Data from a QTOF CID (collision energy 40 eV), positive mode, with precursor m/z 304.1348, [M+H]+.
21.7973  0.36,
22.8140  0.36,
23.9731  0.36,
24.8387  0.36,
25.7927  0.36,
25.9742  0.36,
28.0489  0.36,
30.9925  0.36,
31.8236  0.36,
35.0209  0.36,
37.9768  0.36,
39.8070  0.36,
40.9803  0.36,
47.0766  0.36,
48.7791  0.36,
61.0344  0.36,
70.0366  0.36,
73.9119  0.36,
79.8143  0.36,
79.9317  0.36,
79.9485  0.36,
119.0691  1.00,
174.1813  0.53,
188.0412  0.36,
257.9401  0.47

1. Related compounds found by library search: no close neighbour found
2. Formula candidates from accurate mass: C10H24ClFN3O2P (-1.1 ppm), C17H18FNO3 (+1.5 ppm), C15H20F3NS (+2.2 ppm), C11H19FN5O2P (+4.9 ppm), C17H21NO2S (-5.9 ppm); 35 CHNOPSFCl formulas within 10 ppm
3. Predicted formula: C17H18FNO3
4. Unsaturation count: 9
5. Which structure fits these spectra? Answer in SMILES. COC(CNC(=O)Cc1ccccc1O)c1ccc(F)cc1
